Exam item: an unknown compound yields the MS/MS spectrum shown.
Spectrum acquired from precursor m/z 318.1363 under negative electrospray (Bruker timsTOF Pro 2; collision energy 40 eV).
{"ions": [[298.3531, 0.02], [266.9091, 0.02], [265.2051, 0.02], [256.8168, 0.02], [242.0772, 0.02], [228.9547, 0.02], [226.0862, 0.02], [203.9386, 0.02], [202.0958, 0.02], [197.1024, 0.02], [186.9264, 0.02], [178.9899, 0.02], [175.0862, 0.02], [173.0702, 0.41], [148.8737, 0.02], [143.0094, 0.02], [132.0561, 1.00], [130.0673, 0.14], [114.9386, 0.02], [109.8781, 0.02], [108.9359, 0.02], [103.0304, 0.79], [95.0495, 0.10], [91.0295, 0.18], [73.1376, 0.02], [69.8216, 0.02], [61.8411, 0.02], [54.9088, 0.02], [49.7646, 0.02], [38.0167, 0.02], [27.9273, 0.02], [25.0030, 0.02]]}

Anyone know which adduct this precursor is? [M-H]-. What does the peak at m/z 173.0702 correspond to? C10H9N2O-. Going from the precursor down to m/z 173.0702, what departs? C8H7N3. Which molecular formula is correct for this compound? C18H17N5O. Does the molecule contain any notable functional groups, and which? amide; benzene ring; pyridine; indole. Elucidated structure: Cc1ccc2cc(C(=O)NCCc3nnc4ccccn34)[nH]c2c1.
